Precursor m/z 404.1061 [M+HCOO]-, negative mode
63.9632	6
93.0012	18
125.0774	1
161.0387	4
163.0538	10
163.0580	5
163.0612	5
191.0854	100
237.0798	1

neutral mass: 359.1070
candidate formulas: C18H15F2N3O3 (-0.7 ppm), C13H21N5O3S2 (-1.9 ppm), C15H22ClN3O3S (+2.4 ppm), C16H15ClFN7 (+4.9 ppm); 95 CHNOPSFCl formulas within 10 ppm
formula: C15H22ClN3O3S
smiles: Clc1ccccc1CNC(=O)NC1CCN(S(=O)(=O)CC)CC1
instrument: Bruker timsTOF Pro 2
collision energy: 40 eV
ccs: 194.3
